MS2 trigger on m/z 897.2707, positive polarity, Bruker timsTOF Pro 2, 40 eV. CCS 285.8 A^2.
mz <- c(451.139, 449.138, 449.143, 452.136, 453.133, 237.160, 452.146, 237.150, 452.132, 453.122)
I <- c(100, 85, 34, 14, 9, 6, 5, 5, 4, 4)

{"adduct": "[2M+H]+", "neutral_mass": "448.1320", "formula": "C23H26Cl2N2O3", "fragments": "237.160 C13H21N2O2+", "rdbe": "11", "groups": "amide; benzene ring; piperidine; furan; aryl chloride", "smiles": "O=C(c1ccc(-c2cccc(Cl)c2Cl)o1)N1CCC(C(=O)N2CCCCCC2)CC1"}
